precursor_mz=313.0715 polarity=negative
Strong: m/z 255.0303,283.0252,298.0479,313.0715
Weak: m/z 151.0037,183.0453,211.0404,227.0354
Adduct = [M-H]-
Formula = C17H14O6
Rdbe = 11
Class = Phenylpropanoids and polyketides / Flavonoids
Np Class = Shikimates and Phenylpropanoids > Flavonoids > Flavonols
Smiles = c1(-c2ccc(O)cc2)oc2cc(OC)cc(O)c2c(=O)c1OC
Name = Kumatakenin
Reported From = Glycyrrhiza glabra, Chiliadenus iphionoides, Glycyrrhiza aspera, among others
Instrument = Orbitrap ID-X
Collision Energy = merged NCE 20/30/60
